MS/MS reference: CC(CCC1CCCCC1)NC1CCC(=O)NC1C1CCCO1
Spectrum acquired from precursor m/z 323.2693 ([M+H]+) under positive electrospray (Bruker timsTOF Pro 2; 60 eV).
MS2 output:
# 30-100%
84.046 [C4H6NO+] 98.061 [C5H8NO+]
# 5-30%
71.050 [C4H7O+] 79.056 [C6H7+] 83.087 [C6H11+] 85.066 [C5H9O+] 105.071 [C8H9+] 123.081 [C8H11O+]
